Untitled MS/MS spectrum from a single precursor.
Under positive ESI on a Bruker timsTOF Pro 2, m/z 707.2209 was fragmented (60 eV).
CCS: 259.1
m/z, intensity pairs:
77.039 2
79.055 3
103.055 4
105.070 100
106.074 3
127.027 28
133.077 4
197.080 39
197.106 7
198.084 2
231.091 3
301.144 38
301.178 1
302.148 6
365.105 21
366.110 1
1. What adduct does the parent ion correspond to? [2M+Na]+
2. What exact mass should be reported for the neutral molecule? 342.1150
3. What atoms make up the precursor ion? C34H36N8NaO4S2+
4. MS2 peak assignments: 197.080 C9H10N4Na+; 105.070 C8H9+; 103.055 C8H7+
5. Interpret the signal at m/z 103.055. C8H7+
6. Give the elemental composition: C17H18N4O2S
7. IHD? 11
8. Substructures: sulfone; benzene ring; pyridine
9. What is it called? 2-{4-ethyl-5-[(4-methylphenyl)methanesulfonyl]-4H-1,2,4-triazol-3-yl}pyridine
10. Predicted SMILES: CCn1c(-c2ccccn2)nnc1S(=O)(=O)Cc1ccc(C)cc1
